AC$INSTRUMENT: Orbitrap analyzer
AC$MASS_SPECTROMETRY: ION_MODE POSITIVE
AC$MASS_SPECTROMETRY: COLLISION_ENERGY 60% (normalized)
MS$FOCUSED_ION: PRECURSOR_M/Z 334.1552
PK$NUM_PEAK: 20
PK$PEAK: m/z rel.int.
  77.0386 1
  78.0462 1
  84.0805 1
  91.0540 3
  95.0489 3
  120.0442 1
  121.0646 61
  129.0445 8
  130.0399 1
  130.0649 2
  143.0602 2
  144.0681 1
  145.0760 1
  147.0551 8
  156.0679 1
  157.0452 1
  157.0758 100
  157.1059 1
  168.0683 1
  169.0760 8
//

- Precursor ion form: [M+H]+
- Which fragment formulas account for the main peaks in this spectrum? 169.0760 C11H9N2+; 157.0758 C10H9N2+; 129.0445 C8H5N2+; 121.0646 C8H9O+; 95.0489 C6H7O+; 91.0540 C7H7+
- The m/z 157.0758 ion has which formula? C10H9N2+
- Which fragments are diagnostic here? 121.0646 = methoxybenzyl; 91.0540 = benzyl/tropylium
- Write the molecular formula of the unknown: C20H19N3O2
- Substructures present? amide, methoxy, benzene ring
- Proposed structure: COc1ccc(CC(=O)N2CC(c3cnc4ccccc4n3)C2)cc1
